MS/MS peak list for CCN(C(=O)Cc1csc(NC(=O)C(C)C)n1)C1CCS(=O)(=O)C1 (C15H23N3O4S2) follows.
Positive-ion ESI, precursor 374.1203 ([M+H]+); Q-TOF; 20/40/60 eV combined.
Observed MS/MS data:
mass/charge	norm. int.
113.0177	0.42
141.0126	0.07
155.0642	0.04
164.0749	0.13
183.0597	0.82
211.0548	0.13
304.0791	0.17
374.1206	1.00
CCS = 181.9
